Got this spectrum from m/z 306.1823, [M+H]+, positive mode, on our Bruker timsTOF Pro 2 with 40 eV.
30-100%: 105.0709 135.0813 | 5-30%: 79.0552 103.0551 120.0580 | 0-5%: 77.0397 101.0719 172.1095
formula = C16H23N3O3
smiles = COc1ccccc1C(C)N(C)CC(=O)N1CCNC(=O)C1
